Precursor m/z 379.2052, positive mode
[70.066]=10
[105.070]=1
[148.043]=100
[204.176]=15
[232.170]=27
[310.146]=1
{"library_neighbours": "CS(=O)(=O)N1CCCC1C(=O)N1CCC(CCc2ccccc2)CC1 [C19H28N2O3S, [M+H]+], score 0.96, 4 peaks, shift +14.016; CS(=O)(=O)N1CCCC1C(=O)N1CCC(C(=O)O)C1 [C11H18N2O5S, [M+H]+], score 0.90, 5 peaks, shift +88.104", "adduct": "[M+H]+", "formula": "C20H30N2O3S", "fragments": "232.170 C15H22NO+; 204.176 C14H22N+; 148.043 C5H10NO2S+; 70.066 C4H8N+", "diagnostic_ions": "70.066 = pyrrolinium (proline/pyrrolidine immonium)", "rdbe": "7", "smiles": "C1CCC(C(=O)N2CCC(CCc3ccc(C)cc3)CC2)N1S(C)(=O)=O", "instrument": "Bruker timsTOF Pro 2", "collision_energy": "40 eV", "ccs": "197.0"}
